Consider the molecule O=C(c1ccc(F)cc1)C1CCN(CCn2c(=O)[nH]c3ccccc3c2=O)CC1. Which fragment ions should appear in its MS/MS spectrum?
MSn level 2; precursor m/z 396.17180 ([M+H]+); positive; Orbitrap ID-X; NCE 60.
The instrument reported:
145.03949;0.031(C8H5N2O+) 146.02338;1.000(C8H4NO2+) 164.03404;0.023 189.06577;0.402(C10H9N2O2+)
